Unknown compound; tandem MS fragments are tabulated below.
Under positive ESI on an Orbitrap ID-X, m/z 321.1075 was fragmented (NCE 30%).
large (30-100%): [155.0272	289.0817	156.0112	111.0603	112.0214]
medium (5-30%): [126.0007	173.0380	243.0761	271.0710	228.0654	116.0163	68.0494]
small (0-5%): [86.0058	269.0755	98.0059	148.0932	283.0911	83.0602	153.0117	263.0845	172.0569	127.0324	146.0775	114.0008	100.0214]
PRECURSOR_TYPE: [M+H]+
Based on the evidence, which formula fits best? C13H18F2N2O3S
What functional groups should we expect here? amide; alcohol; methoxy; thiazole
Molecular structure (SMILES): COCc1ncc(C(=O)NCC2(O)CCC(F)(F)CC2)s1
